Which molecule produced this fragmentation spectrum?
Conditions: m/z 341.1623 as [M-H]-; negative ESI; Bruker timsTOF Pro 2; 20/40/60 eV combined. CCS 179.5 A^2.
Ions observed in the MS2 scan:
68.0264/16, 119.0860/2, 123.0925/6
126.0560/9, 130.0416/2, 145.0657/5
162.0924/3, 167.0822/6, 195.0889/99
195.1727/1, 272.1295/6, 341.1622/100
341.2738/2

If [M-H]- is correct, the neutral compound is 341.1623 + 1.0073 = 342.1696 Da.
With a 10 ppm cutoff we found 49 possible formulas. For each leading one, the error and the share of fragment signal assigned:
C11H22N10OS -0.9 ppm, 100%
C18H22N4O3 +1.1 ppm, 100%
C15H23FN4O4 -2.2 ppm, 100%
Fragment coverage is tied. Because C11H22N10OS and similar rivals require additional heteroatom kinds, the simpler C18H22N4O3 is chosen (+1.1 ppm; RDBE 10).
Which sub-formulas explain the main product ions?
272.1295 C16H18NO3-, loss of C2H3N3
195.0889 C8H11N4O2-, loss of C10H10O
162.0924 C10H12NO-, loss of C8H9N3O2
145.0657 C10H9O-, loss of C8H12N4O2
126.0560 C6H8NO2-, loss of C12H13N3O
68.0264 C2H2N3-, loss of C16H19NO3
The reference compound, CCc1cccc(CC(=O)NC2CC(C(=O)O)CC2n2ccnn2)c1, has the formula C18H22N4O3.
